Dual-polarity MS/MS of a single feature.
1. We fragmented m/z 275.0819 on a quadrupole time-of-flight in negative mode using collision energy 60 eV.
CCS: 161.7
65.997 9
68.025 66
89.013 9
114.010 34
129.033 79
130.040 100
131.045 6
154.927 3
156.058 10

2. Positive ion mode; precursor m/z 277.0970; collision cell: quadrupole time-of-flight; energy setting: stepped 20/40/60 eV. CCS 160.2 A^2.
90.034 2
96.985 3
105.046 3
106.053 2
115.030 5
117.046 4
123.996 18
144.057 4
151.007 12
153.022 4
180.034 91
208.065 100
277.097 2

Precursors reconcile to 276.0892 from 275.0819 as [M-H]-, 276.0897 from 277.0970 as [M+H]+.
1. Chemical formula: C12H13ClN6
2. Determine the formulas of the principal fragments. from the [M-H]- precursor, 130.040 C7H4N3-; 129.033 C7H3N3-; 68.025 C2H2N3-
3. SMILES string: N#Cc1cc(Cl)c(NCCCn2ccnn2)nc1C
